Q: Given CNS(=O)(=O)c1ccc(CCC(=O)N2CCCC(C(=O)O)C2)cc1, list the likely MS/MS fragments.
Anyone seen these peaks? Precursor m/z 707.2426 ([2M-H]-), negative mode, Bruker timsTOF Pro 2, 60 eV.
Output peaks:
{128.0715, 1.000} (C6H10NO2-)
{224.0394, 0.581} (C10H10NO3S-)
{241.0655, 0.087} (C10H13N2O3S-)
